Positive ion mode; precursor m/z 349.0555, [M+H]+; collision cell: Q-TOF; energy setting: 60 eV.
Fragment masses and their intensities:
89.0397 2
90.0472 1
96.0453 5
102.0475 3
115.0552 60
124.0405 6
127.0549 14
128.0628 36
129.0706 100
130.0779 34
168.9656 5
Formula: C16H17BrN2O2
Smiles: CCc1nc(C(=O)NC2CC(c3ccc(Br)cc3)C2)co1
